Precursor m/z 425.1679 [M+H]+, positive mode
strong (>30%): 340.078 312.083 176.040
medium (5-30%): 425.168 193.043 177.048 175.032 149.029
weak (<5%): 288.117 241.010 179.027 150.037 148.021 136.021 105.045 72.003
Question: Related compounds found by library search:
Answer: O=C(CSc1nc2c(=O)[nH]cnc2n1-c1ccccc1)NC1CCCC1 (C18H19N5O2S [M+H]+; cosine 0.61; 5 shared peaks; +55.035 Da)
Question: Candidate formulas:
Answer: C17H28ClF2N4O2P (-0.1 ppm), C19H28N4O3S2 (+0.8 ppm), C16H29N2O9P (-1.0 ppm), C18H24N4O8 (+2.9 ppm), C18H33ClN2O3S2 (-3.5 ppm); 98 CHNOPSFCl formulas within 5 ppm
Question: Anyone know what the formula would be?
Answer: C19H28N4O3S2
Question: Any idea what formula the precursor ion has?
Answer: C19H29N4O3S2+
Question: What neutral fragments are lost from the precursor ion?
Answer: C5H11N (piperidine) to 340.078
Question: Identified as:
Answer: N-METHYL-5-(4-METHYL-1,3-THIAZOL-2-YL)-1-[2-OXO-2-(PIPERIDIN-1-YL)ETHYL]-N-PROPYL-1H-PYRROLE-3-SULFONAMIDE
Question: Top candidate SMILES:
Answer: C(C(=O)N1CCCCC1)n1cc(S(=O)(=O)N(C)CCC)cc1-c1nc(C)cs1
Question: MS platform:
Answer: Orbitrap ID-X, MSn scans merged into one pseudo-MS2
Question: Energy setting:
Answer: merged NCE 15/20/30/40/60
